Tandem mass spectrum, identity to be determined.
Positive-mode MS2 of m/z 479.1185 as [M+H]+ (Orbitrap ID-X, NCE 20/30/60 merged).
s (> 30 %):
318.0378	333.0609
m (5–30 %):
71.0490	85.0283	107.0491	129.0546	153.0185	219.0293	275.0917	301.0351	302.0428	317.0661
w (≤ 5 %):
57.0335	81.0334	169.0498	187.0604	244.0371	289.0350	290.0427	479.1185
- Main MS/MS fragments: 333.0609 C16H13O8+, 318.0378 C15H10O8+, 317.0661 C16H13O7+
- What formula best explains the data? C22H22O12
- Determine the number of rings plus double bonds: 12
- What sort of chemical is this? Flavonoids / Flavonoid glycosides
- Biosynthetic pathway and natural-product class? Shikimates and Phenylpropanoids; Flavonoids; Flavonols
- Output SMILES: COc1c(O)cc(-c2oc3cc(O)cc(O)c3c(=O)c2OC2OC(C)C(O)C(O)C2O)cc1O
- Proposed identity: Mearnsitrin
